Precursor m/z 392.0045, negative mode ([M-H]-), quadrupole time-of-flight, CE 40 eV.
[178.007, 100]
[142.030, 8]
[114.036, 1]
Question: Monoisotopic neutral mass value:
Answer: 393.0121
Question: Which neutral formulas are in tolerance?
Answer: C15H12ClN5O2S2 (-0.8 ppm), C13H3ClF3N9O (+4.2 ppm), C12H11Cl2F2N7S (-6.1 ppm); 205 CHNOPSFCl formulas within 10 ppm
Question: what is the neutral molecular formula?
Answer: C15H12ClN5O2S2
Question: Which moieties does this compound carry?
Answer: amide, thioether, benzene ring, aryl chloride
Question: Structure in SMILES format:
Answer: CCSc1nnc(NC(=O)c2nn(-c3cccc(Cl)c3)ccc2=O)s1
